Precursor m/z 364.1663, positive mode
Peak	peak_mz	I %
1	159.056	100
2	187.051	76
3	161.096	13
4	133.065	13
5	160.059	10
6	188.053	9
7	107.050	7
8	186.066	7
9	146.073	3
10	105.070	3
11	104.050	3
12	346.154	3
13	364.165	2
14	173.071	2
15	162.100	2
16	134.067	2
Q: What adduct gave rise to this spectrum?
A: [M+H]+
Q: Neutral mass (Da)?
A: 363.1583
Q: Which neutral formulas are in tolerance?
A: C21H21N3O3 (+2.0 ppm), C13H28F2NO6P (-8.8 ppm), C14H28ClF2NO5 (-9.3 ppm); 71 CHNOPSFCl formulas within 10 ppm
Q: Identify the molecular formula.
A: C21H21N3O3
Q: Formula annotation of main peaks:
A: 187.051 C10H7N2O2+; 161.096 C11H13O+; 159.056 C9H7N2O+; 133.065 C9H9O+; 107.050 C7H7O+
Q: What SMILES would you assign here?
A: Cn1nc(C(=O)N2CCCCC2c2cccc(O)c2)c(=O)c2ccccc21
Q: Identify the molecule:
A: 3-[2-(3-hydroxyphenyl)piperidine-1-carbonyl]-1-methyl-1,4-dihydrocinnolin-4-one
Q: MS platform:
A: Bruker timsTOF Pro 2
Q: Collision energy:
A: 40 eV
Q: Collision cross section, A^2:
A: 184.7
